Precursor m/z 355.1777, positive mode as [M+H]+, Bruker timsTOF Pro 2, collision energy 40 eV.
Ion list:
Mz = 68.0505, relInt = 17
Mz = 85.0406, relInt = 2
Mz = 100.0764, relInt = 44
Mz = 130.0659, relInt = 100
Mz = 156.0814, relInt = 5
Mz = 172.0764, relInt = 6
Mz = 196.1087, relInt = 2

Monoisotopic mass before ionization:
354.1692
Formula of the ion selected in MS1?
C19H23N4O3+
Which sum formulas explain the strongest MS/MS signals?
130.0659 C9H8N+, 100.0764 C5H10NO+, 68.0505 C4H6N+
Annotation, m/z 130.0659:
C9H8N+
Precursor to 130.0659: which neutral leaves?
C10H15N3O3
Best-fit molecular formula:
C19H22N4O3
Hydrogen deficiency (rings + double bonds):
11
Functional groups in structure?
amide, methoxy, benzene ring, indole, pyrrolidine
Give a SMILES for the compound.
COC1CC(c2nnc(C)o2)N(C(=O)CCn2ccc3ccccc32)C1
Assigned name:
3-(1H-indol-1-yl)-1-[(2R,4R)-4-methoxy-2-(5-methyl-1,3,4-oxadiazol-2-yl)pyrrolidin-1-yl]propan-1-one
